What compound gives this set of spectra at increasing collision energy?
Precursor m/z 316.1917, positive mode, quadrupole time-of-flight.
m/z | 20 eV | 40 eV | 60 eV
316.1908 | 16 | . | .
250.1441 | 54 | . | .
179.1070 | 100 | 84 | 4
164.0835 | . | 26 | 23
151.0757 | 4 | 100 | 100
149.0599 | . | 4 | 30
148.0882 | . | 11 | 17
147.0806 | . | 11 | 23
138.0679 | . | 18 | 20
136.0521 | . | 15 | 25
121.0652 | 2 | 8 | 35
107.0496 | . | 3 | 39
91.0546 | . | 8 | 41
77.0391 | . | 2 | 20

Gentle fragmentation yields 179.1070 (C11H15O2+) as the main ion, while stronger fragmentation makes 151.0757 (C9H11O2+) the main ion.
adduct: [M+H]+
fragments: 250.1441 C14H20NO3+, 179.1070 C11H15O2+, 164.0835 C10H12O2+, 151.0757 C9H11O2+, 149.0599 C9H9O2+, 148.0882 C10H12O+, 147.0806 C10H11O+, 138.0679 C8H10O2+
formula: C19H25NO3
smiles: COc1ccc(CC(C)NC(=O)C2CC3C=CC2C3)cc1OC
